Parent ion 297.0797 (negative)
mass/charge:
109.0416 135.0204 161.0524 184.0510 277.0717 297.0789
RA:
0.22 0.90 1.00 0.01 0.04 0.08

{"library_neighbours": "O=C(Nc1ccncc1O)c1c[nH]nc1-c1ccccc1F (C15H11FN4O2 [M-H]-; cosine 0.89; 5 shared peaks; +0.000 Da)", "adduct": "[M-H]-", "candidate_formulas": "C9H19ClN4O3S (+1.1 ppm), C15H11FN4O2 (+1.3 ppm), C7H16ClFN8S (-7.2 ppm); 43 CHNOPSFCl formulas within 10 ppm", "formula": "C15H11FN4O2", "precursor_ion": "C15H10FN4O2-", "fragments": "277.0717 C15H9N4O2-; 161.0524 C9H6FN2-; 135.0204 C6H3N2O2-", "neutral_losses": "FH (hydrogen fluoride) to 277.0717", "smiles": "O=C(Nc1ncccc1O)c1c[nH]nc1-c1ccccc1F", "instrument": "Bruker timsTOF Pro 2", "collision_energy": "20 eV", "ccs": "165.8"}
